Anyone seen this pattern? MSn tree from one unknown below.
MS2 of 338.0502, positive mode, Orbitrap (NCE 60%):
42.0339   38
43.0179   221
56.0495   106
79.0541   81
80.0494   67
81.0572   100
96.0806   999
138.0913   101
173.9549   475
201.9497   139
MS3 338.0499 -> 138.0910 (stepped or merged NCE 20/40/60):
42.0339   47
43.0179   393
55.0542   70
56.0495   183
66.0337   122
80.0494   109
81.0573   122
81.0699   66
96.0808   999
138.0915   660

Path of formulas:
C14H17BrN3O2+ -(C6H5BrN2O)-> C8H12NO+
1. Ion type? [M+H]+
2. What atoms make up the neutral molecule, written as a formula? C14H16BrN3O2
3. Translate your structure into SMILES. Cc1noc(C)c1C(C)(C)NC(=O)c1ccc(Br)cn1
